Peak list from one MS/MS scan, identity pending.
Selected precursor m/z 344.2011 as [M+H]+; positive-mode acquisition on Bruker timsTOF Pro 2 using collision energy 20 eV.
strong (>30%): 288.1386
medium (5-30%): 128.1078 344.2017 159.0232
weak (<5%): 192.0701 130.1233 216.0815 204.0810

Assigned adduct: [M+H]+. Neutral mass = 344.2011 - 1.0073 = 343.1938 Da.
10 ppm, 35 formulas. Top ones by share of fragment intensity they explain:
C9H29N9OS2 +0.5 ppm, 92%
C24H25NO +0.6 ppm, 96%
C16H29N3O3S +2.5 ppm, 100%
C11H30ClN7OS +5.0 ppm, 96%
C13H27F2N3O5 +5.7 ppm, 92%
A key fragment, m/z 192.0701, matches C7H14NO3S+ derived from C16H29N3O3S and has no counterpart in C24H25NO.
Result: C16H29N3O3S explains the most MS/MS signal at +2.5 ppm, RDBE 4.
With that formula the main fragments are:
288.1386 C12H22N3O3S+, loss of butene (C4H8)
192.0701 C7H14NO3S+, loss of C9H16N2
130.1233 C7H16NO+, loss of C9H14N2O2S
128.1078 C7H14NO+, loss of C9H16N2O2S
Name: 1-tert-butyl-N-ethyl-3,5-dimethyl-N-[(oxolan-3-yl)methyl]-1H-pyrazole-4-sulfonamide; Formula: C16H29N3O3S; SMILES: CCN(CC1CCOC1)S(=O)(=O)c1c(C)nn(C(C)(C)C)c1C
